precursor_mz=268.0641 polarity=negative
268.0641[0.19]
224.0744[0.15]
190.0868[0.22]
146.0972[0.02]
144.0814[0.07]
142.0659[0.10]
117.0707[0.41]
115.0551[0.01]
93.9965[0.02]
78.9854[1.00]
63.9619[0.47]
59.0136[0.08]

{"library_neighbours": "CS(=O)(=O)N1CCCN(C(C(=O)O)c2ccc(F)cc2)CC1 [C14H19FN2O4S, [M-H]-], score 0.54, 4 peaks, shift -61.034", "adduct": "[M-H]-", "neutral_mass": "269.0722", "formula": "C12H15NO4S", "precursor_ion": "C12H14NO4S-", "fragments": "224.0744 C11H14NO2S-; 190.0868 C11H12NO2-; 144.0814 C10H10N-; 142.0659 C10H8N-; 117.0707 C9H9-; 78.9854 CH3O2S-; 63.9619 O2S-; 59.0136 C2H3O2-", "neutral_losses": "CO2 (carbon dioxide) to 224.0744", "diagnostic_ions": "59.0136 = acetate or sugar cross-ring ion", "groups": "carboxylic acid, sulfonamide, benzene ring", "smiles": "CS(=O)(=O)N1CCc2ccccc2C1CC(=O)O", "instrument": "Orbitrap ID-X, MSn scans merged into one pseudo-MS2", "collision_energy": "merged NCE 15/20/40/60"}
